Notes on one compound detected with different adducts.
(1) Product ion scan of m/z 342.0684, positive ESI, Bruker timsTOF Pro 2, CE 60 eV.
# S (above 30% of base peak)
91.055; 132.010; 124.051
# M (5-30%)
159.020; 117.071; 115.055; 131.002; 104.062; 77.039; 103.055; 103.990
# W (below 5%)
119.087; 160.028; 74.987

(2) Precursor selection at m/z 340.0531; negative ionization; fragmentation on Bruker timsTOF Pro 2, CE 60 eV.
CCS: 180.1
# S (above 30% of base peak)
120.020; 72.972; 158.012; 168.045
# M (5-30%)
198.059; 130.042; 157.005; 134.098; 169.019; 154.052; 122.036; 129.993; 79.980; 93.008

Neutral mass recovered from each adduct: 341.0611 from 342.0684 as [M+H]+; 341.0604 from 340.0531 as [M-H]-.
FORMULA: C14H16ClN3O3S
FRAGMENTS: from the [M+H]+ precursor, 131.002 C4H4ClN2O+; 124.051 C5H6N3O+; 117.071 C9H9+; 104.062 C8H8+; 91.055 C7H7+
SMILES: CCCc1ccc(S(=O)(=O)Nc2cnn(C)c(=O)c2Cl)cc1
